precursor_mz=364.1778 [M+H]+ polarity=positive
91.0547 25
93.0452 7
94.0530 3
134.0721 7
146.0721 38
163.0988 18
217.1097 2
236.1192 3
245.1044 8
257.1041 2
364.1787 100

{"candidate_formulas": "C19H26ClN3O2 (-2.3 ppm), C20H21N5O2 (+2.7 ppm), C11H27ClFN5O5 (+5.6 ppm), C11H24F3N5O5 (-6.7 ppm); 55 CHNOPSFCl formulas within 10 ppm", "formula": "C20H21N5O2", "fragments": "245.1044 C12H13N4O2+; 163.0988 C8H11N4+; 146.0721 C8H8N3+; 134.0721 C7H8N3+; 93.0452 C5H5N2+; 91.0547 C7H7+", "smiles": "O=C(NCCc1nnc2ccccn12)C1CC(=O)N(Cc2ccccc2)C1", "instrument": "Bruker timsTOF Pro 2", "collision_energy": "20/40/60 eV combined", "ccs": "176.8"}
